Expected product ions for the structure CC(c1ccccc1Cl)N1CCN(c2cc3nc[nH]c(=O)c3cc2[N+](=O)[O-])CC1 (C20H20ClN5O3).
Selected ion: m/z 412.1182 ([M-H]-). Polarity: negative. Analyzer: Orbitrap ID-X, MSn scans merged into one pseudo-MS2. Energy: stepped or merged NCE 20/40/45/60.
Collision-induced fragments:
#Product m/z;abundance
142.041;42
155.049;15
170.060;20
171.031;13
172.039;15
184.039;12
185.047;40
197.047;26
198.054;88
201.041;40
226.073;52
412.118;100
